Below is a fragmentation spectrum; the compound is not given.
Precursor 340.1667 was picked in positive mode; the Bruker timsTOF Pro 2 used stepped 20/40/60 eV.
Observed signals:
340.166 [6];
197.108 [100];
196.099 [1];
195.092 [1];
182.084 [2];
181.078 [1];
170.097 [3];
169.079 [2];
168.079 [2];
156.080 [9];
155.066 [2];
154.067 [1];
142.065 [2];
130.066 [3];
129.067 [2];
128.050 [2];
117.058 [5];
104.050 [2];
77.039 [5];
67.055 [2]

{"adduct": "[M+H]+", "neutral_mass": "339.1583", "precursor_ion": "C19H22N3O3+", "fragments": "197.108 C13H13N2+; 77.039 C6H5+", "diagnostic_ions": "77.039 = phenyl", "formula": "C19H21N3O3", "rdbe": "11", "groups": "ester; lactam; benzene ring; pyrazole", "smiles": "O=C1CCC(C(=O)OCc2nn(-c3ccccc3)c3c2CCC3)CN1"}
